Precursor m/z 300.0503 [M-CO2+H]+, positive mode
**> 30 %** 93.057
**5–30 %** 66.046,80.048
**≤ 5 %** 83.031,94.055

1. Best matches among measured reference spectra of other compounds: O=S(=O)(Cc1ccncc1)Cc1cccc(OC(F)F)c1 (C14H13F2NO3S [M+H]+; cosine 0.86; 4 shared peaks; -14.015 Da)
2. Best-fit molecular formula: C14H11F2NO5S
3. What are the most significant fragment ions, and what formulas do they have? 93.057 C6H7N+
4. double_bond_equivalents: 9
5. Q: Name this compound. 4-(2,4-difluoro-6-methoxybenzenesulfonamido)benzoic acid
6. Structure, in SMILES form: COc1cc(F)cc(F)c1S(=O)(=O)Nc1ccc(C(=O)O)cc1
7. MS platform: Bruker timsTOF Pro 2
8. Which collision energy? 60 eV
9. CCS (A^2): 156.4
